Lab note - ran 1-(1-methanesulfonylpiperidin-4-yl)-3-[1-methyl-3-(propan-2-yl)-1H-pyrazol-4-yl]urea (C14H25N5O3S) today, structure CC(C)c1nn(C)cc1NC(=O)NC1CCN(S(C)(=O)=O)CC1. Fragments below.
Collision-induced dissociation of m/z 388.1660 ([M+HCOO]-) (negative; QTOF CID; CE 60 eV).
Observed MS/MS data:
[
63.9637 (0.56) O2S-
78.9863 (1.00) CH3O2S-
93.9973 (0.34) CH4NO2S-
123.0796 (0.36)
138.1021 (0.04) C7H12N3-
147.0215 (0.14)
148.0745 (0.07)
177.0681 (0.02)
177.0707 (0.07)
]
CCS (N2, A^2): 196.2
